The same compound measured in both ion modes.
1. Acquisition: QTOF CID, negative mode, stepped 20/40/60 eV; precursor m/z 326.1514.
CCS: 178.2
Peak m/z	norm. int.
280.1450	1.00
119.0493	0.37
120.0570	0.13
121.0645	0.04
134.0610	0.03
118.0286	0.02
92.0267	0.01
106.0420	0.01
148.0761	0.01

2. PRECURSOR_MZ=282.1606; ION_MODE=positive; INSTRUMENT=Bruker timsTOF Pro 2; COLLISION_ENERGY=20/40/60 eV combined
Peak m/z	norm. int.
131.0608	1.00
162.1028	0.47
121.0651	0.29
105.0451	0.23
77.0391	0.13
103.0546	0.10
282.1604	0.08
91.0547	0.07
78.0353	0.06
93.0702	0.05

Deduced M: 281.1532 from 326.1514 as [M+HCOO]-; 281.1533 from 282.1606 as [M+H]+.
formula: C17H19N3O
fragments: from the [M+H]+ precursor, 162.1028 C9H12N3+, 131.0608 C8H7N2+, 121.0651 C8H9O+, 103.0546 C8H7+, 77.0391 C6H5+
smiles: CC(c1cccc(O)c1)N(C)Cc1cn2ccccc2n1
